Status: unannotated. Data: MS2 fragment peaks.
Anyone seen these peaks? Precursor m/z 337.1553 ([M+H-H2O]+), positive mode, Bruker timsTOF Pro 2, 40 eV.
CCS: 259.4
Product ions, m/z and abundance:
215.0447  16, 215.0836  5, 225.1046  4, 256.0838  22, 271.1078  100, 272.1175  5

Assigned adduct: [M+H-H2O]+. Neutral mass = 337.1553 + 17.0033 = 354.1586 Da.
Accurate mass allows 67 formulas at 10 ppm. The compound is C20H22N2O4 (+1.8 ppm, 11 rings plus double bonds).
With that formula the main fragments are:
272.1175 C15H16N2O3+, loss of C5H5
271.1078 C15H15N2O3+, loss of C5H6
256.0838 C14H12N2O3+, loss of C6H9
215.0447 C11H7N2O3+, loss of C9H14
Spectrum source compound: CC(C)(C)c1nc2cc(NC(=O)C3C4C=CC(C4)C3C(=O)O)ccc2o1, C20H22N2O4.
